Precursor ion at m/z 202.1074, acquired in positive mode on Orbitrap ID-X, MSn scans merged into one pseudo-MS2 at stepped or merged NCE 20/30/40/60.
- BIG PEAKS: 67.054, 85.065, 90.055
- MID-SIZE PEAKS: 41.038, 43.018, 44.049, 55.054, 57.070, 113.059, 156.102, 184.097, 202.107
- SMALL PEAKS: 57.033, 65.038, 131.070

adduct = [M+H]+
neutral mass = 201.1001
candidate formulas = C9H15NO4 (+0.1 ppm)
formula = C9H15NO4
fragments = 113.059 C6H9O2+, 90.055 C3H8NO2+, 85.065 C5H9O+, 67.054 C5H7+, 57.070 C4H9+, 55.054 C4H7+, 44.049 C2H6N+, 43.018 C2H3O+
groups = carboxylic acid, amide
smiles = C1CC(C(=O)NC(C)C(=O)O)CCO1
